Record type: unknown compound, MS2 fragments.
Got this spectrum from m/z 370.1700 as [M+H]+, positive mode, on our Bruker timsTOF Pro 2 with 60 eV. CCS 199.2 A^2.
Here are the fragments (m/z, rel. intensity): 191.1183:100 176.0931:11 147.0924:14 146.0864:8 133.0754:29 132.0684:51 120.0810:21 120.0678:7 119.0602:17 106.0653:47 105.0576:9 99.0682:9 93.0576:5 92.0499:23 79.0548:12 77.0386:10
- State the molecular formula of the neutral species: C19H23N5OS
- Putative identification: 2,5-dimethyl-N-{[6-(2-methylmorpholin-4-yl)pyridin-3-yl]methyl}thieno[2,3-d]pyrimidin-4-amine
- Proposed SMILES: c1(NCc2ccc(N3CCOC(C)C3)nc2)nc(C)nc2scc(C)c12
